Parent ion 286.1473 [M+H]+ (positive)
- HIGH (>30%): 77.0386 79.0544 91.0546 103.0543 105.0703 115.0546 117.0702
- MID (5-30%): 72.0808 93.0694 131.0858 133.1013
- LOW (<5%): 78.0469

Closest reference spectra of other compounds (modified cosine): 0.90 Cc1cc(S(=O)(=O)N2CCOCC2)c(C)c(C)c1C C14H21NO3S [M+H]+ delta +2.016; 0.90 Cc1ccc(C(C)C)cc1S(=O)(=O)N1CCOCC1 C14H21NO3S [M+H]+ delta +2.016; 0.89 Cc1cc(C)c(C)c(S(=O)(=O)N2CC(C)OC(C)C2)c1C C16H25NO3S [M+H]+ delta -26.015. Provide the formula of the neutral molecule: C14H23NO3S. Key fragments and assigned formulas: 133.1013 C10H13+; 131.0858 C10H11+; 117.0702 C9H9+; 115.0546 C9H7+; 77.0386 C6H5+; 72.0808 C4H10N+. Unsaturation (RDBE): 4. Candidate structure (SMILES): CCC(CO)NS(=O)(=O)c1c(C)c(C)cc(C)c1C. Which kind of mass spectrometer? Bruker timsTOF Pro 2. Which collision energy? 60 eV. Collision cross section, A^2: 169.2.
